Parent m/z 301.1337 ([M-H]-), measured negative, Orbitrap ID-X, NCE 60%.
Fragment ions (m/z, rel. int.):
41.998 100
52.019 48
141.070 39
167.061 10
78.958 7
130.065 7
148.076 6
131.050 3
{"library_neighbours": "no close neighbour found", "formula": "C20H18N2O", "fragments": "167.061 C11H7N2-, 52.019 C3H2N-, 41.998 CNO-", "smiles": "O=C(CCc1ccccc1)NN=Cc1cccc2ccccc12"}
